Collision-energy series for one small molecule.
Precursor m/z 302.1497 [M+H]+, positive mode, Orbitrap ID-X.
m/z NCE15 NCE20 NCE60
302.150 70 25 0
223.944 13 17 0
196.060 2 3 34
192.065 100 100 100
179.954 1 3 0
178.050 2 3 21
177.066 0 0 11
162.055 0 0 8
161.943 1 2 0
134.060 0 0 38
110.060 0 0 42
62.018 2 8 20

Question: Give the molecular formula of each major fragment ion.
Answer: 192.065 C10H10NO3+; 178.050 C9H8NO3+; 177.066 C9H9N2O2+; 134.060 C8H8NO+; 110.060 C6H8NO+
Question: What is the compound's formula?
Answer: C16H19N3O3
Question: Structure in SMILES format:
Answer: COc1cc(=O)n2c(c1C(=O)NCCn1cccc1)CCC2
